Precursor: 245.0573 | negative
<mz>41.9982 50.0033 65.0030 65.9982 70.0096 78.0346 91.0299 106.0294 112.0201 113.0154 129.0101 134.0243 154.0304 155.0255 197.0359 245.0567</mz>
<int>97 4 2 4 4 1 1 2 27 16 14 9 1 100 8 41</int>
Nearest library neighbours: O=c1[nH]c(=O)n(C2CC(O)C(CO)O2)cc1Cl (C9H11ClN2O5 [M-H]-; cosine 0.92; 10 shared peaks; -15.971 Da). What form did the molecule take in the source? [M-H]-. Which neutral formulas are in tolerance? C12H10N2O4 (+2.1 ppm), C9H11FN2O5 (-2.5 ppm), C10H12F2N2OS (+3.0 ppm); 13 CHNOPSFCl formulas within 5 ppm. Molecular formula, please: C9H11FN2O5. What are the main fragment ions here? 197.0359 C8H6FN2O3-, 129.0101 C4H2FN2O2-, 113.0154 C4H2FN2O-, 41.9982 CNO-. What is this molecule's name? floxuridine. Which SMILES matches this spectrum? O=c1[nH]c(=O)n(C2CC(O)C(CO)O2)cc1F. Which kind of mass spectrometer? Orbitrap ID-X, MSn scans merged into one pseudo-MS2. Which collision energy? NCE 20/30/40/60 merged.
